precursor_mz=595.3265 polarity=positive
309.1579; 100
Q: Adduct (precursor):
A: [2M+Na]+
Q: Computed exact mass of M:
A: 286.1681
Q: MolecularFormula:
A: C17H22N2O2
Q: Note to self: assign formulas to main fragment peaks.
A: 309.1579 C17H22N2NaO2+
Q: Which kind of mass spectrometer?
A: Bruker timsTOF Pro 2
Q: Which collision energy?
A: 40 eV
Q: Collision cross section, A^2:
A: 259.9
